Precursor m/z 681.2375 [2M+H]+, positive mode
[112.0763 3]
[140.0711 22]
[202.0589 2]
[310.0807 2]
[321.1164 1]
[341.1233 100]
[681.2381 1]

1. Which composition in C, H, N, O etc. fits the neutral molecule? C15H15F3N4O2
2. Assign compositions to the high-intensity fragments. 140.0711 C7H10NO2+, 112.0763 C6H10NO+
3. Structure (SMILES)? O=C1CC(C(=O)Nc2cc(C(F)(F)F)c3cn[nH]c3c2)CCN1C
4. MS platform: Bruker timsTOF Pro 2
5. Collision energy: 20/40/60 eV combined
6. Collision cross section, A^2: 233.6
